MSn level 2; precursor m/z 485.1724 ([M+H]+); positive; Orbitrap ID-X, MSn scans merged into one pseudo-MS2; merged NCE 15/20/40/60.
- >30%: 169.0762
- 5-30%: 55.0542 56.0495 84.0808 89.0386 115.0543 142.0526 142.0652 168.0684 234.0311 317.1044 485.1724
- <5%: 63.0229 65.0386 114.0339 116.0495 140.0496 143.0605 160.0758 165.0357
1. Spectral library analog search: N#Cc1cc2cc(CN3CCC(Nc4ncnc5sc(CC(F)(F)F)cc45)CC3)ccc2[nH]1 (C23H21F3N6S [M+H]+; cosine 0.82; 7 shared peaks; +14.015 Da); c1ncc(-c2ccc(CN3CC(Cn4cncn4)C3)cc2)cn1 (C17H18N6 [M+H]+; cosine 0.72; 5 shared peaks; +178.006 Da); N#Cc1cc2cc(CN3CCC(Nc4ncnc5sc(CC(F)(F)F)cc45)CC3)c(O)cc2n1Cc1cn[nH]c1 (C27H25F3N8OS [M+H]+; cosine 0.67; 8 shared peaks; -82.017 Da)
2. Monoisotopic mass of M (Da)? 484.1657
3. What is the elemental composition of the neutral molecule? C24H23F3N6S
4. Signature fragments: 84.0808 = tetrahydropyridinium (piperidine type)
5. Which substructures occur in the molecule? tertiary amine, nitrile, benzene ring, indole, piperidine, thiophene, pyrimidine
6. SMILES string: N#Cc1cc2c(C)c(CN3CCC(Nc4ncnc5sc(CC(F)(F)F)cc45)CC3)ccc2[nH]1
